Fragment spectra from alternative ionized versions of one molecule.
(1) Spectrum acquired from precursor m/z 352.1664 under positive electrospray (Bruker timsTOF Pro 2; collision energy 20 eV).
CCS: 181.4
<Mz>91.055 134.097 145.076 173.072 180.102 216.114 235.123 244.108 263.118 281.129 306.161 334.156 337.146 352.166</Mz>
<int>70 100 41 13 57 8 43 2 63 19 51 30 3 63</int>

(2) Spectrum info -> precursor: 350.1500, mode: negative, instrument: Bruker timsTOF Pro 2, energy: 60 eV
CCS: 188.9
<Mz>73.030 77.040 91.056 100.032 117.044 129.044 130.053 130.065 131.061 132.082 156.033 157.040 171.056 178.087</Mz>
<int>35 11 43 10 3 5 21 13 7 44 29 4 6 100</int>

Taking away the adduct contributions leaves 351.1591 from 352.1664 as [M+H]+, 351.1573 from 350.1500 as [M-H]-.
Composition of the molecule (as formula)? C20H21N3O3. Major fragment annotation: from the [M+H]+ precursor, 306.161 C19H20N3O+, 263.118 C17H15N2O+, 180.102 C10H14NO2+, 134.097 C9H12N+, 91.055 C7H7+. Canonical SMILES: CC(C(=O)O)N(Cc1ccccc1)C(=O)Cc1nn(C)c2ccccc12.
